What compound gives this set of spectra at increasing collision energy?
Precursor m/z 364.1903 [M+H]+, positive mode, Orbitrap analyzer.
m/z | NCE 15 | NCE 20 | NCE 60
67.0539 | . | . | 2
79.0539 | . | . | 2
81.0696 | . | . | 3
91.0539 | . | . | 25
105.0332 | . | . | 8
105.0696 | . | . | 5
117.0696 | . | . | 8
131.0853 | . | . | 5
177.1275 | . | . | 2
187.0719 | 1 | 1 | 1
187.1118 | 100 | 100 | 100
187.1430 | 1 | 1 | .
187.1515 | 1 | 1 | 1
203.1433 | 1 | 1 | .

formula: C23H25NO3
smiles: Cc1ccc2c(c1)C(O)(CC(=O)c1ccc(C3CCCCC3)cc1)C(=O)N2
name: 3-[2-(4-cyclohexylphenyl)-2-oxoethyl]-3-hydroxy-5-methyl-1,3-dihydro-2H-indol-2-one
